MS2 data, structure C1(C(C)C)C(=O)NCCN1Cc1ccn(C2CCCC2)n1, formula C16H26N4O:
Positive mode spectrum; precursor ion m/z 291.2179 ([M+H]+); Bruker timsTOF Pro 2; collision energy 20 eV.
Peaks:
strong (>30%): 149.1079 [C9H13N2+]
medium (5-30%): 81.0447 [C4H5N2+] 263.2235 [C15H27N4+] 291.2183 [C16H27N4O+]
Collision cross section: 171.4
